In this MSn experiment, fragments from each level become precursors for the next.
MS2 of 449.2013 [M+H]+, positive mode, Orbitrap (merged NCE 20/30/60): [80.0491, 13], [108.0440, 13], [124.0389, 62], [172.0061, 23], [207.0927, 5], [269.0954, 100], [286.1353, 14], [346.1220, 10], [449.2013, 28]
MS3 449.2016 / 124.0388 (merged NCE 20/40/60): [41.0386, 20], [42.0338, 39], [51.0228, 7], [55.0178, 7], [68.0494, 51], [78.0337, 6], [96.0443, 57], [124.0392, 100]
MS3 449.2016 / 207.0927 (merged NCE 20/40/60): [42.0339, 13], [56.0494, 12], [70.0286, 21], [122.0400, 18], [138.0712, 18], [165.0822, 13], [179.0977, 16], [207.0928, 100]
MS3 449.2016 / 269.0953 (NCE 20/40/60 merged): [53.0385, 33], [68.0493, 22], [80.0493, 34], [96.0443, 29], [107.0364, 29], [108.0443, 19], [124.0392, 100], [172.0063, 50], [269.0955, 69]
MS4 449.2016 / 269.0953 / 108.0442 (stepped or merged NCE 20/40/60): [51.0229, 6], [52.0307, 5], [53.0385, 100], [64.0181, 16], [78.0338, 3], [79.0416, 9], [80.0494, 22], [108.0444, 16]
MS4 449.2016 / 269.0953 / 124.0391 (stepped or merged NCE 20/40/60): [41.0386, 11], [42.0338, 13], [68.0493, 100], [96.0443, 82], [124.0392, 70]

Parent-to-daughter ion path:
C22H30FN4O3S+, minus C11H18N2O2S gives C11H12FN2O+
C22H30FN4O3S+, minus C10H13FN2 gives C12H17N2O3S+, minus C6H11NO2S gives C6H6NO+
1. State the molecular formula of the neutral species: C22H29FN4O3S
2. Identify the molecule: 1-(2-FLUOROPHENYL)-4-{1-METHYL-4-[(4-METHYLPIPERIDIN-1-YL)SULFONYL]-1H-PYRROLE-2-CARBONYL}PIPERAZINE
3. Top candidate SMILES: CC1CCN(S(=O)(=O)c2cc(C(=O)N3CCN(c4ccccc4F)CC3)n(C)c2)CC1
